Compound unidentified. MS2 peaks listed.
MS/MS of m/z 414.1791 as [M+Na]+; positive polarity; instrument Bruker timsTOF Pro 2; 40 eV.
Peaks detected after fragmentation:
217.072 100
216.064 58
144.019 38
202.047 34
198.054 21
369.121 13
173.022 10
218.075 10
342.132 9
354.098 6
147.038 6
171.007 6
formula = C23H25N3O3
smiles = COc1cccc(C(=O)N(C)C)c1OCc1nn(-c2ccccc2)c2c1CCC2
